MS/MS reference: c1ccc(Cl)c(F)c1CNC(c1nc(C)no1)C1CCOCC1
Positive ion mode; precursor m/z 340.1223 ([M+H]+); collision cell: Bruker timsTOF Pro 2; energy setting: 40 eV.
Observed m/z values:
| m/z | rel. int. | ion |
|---|---|---|
| 97.0654 | 16 | C6H9O+ |
| 143.0066 | 100 | C7H5ClF+ |
| 256.0908 | 26 | C13H16ClFNO+ |
CCS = 173.3
